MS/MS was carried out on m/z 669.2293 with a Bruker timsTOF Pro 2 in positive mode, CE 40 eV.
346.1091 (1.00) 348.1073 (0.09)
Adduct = [2M+Na]+
Formula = C16H21NO4S
Fragments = 346.1091 C16H21NNaO4S+
